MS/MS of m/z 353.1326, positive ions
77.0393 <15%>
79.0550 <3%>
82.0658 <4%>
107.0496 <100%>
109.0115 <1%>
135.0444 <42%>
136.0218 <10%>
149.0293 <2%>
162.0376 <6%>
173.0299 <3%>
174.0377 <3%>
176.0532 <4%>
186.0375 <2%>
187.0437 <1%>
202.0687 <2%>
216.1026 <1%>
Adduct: [M+H]+
Neutral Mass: 352.1245
Formula: C20H20N2O2S
Groups: carboxylic acid; tertiary amine; benzene ring; piperidine; thiazole
Smiles: c1cccc2sc(C3CCN(Cc4ccc(C(=O)O)cc4)CC3)nc12
Instrument: Bruker timsTOF Pro 2
Collision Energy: 60 eV
Ccs: 184.8
